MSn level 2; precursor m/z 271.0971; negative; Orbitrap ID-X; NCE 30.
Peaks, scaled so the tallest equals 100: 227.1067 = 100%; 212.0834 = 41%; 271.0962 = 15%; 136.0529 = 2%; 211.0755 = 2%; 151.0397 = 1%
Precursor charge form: [M-H]-. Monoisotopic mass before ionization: 272.1049. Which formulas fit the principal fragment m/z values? 227.1067 C15H15O2-; 212.0834 C14H12O2-. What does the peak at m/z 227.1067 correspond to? C15H15O2-. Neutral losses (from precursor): CO2 (carbon dioxide) to 227.1067. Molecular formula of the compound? C16H16O4. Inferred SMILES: COc1cc(O)c(C(=O)O)c(CCc2ccccc2)c1.
